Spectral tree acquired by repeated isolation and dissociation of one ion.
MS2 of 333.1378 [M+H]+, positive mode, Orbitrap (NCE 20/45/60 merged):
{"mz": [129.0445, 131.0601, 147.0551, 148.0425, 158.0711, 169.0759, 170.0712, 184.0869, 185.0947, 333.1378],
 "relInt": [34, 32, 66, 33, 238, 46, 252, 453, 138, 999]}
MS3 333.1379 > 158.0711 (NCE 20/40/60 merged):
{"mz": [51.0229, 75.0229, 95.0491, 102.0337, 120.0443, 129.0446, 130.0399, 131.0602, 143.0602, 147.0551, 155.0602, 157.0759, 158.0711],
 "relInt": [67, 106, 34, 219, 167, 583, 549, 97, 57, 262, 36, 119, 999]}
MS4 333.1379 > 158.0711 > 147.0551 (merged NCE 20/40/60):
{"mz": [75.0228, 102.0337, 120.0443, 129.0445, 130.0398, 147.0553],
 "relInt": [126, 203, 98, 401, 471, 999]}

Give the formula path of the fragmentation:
C16H21N4O2S+ -(C7H13NO2S)-> C9H8N3+
Q: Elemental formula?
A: C16H20N4O2S
Q: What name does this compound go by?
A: N-methyl-N-{[1-(quinoxalin-2-yl)azetidin-3-yl]methyl}cyclopropanesulfonamide
Q: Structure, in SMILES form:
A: CN(CC1CN(c2cnc3ccccc3n2)C1)S(=O)(=O)C1CC1
